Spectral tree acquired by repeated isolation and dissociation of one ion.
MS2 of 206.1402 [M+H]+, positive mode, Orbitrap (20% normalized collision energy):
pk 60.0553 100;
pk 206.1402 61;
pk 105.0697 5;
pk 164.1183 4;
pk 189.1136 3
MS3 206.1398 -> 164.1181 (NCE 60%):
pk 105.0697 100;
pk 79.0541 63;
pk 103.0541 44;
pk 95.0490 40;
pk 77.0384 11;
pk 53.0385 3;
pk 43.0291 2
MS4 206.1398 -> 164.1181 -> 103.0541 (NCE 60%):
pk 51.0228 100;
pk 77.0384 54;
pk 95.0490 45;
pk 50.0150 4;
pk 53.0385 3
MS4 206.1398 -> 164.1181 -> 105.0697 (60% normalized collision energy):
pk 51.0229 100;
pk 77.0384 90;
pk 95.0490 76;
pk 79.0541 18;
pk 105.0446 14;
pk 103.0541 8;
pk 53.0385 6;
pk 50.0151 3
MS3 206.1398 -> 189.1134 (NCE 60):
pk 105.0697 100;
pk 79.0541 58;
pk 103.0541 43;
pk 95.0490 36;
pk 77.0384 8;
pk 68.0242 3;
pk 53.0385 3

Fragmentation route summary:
C10H16N5+ -(CH2N2)-> C9H14N3+ -(CH7N3)-> C8H7+
C10H16N5+ -(CH2N2)-> C9H14N3+ -(CH5N3)-> C8H9+
C10H16N5+ -(H3N)-> C10H13N4+
{"formula": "C10H15N5", "class": "Organic nitrogen compounds > Organonitrogen compounds > Guanidines", "smiles": "NC(N)=NC(N)=NCCc1ccccc1", "name": "Phenformin"}
